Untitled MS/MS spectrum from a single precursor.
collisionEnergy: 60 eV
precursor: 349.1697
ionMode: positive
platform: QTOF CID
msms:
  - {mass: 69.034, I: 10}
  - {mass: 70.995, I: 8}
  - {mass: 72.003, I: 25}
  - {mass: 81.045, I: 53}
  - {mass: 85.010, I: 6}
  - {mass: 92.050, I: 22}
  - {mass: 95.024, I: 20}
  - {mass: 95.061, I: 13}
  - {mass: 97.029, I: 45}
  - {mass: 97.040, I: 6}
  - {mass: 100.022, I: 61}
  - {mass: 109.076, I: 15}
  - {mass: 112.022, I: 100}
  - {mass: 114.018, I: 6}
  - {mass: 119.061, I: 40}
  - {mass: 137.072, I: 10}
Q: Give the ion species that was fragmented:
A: [M+H]+
Q: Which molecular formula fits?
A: C17H24N4O2S
Q: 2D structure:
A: c1nn(C(C)C)cc1C1OCCC1C(=O)N(C)Cc1nc(C)cs1
